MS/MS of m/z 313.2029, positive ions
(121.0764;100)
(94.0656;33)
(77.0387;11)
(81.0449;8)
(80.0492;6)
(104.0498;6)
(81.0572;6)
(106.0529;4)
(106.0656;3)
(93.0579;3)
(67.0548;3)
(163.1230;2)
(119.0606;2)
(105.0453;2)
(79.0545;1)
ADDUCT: [M+H]+
NEUTRAL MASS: 312.1950
CANDIDATE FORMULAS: C18H24N4O (+2.0 ppm), C16H29N2O2P (-3.3 ppm), C12H26F2N4O3 (-5.4 ppm); 20 CHNOPSFCl formulas within 10 ppm
FORMULA: C18H24N4O
PRECURSOR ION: C18H25N4O+
FRAGMENTS: 121.0764 C7H9N2+; 106.0529 C6H6N2+; 104.0498 C7H6N+; 94.0656 C6H8N+; 81.0572 C5H7N+; 81.0449 C4H5N2+; 80.0492 C5H6N+; 77.0387 C6H5+
SMILES: Cc1cnc(C(=O)NC2CCCc3cn(C(C)C)nc32)cc1C
INSTRUMENT: Bruker timsTOF Pro 2
COLLISION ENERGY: 60 eV
CCS: 180.7
